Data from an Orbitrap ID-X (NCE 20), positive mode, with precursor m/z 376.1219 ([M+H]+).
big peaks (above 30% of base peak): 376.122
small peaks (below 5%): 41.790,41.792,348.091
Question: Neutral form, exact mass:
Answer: 375.1150
Question: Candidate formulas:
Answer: C19H19ClFN3O2 (-1.0 ppm), C20H17N5OS (-2.0 ppm), C14H22ClN5O3S (+3.8 ppm); 50 CHNOPSFCl formulas within 5 ppm
Question: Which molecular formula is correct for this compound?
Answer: C19H19ClFN3O2
Question: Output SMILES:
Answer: CCOc1cc2ncnc(NCc3c(F)cccc3Cl)c2cc1OCC
